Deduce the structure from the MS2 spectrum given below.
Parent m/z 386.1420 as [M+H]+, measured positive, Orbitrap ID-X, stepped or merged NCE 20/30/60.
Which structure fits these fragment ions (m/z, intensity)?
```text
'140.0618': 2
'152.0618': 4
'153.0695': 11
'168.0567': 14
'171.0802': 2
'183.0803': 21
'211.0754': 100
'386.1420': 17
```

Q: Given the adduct [M+H]+, what is the neutral mass? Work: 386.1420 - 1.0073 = 385.1347 Da.
54 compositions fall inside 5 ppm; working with C21H23NO4S (-0.1 ppm; RDBE 11).
So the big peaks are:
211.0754 C14H11O2+, loss of C7H13NO2S
183.0803 C13H11O+, loss of C8H13NO3S
168.0567 C12H8O+, loss of C9H16NO3S
153.0695 C12H9+, loss of C9H15NO4S
152.0618 C12H8+, loss of C9H16NO4S
Matched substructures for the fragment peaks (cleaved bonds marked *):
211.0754 *C(=O)c1ccc(-c2cccc(OC)c2)cc1
183.0803 *c1ccc(-c2cccc(OC)c2)cc1
168.0567 *Oc1cccc(-c2ccc(*)cc2)c1
153.0695 *c1ccc(-c2cccc(*)c2)cc1
We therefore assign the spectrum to COC(=O)CSC1CCN(C(=O)c2ccc(-c3cccc(OC)c3)cc2)C1, a compound of formula C21H23NO4S.
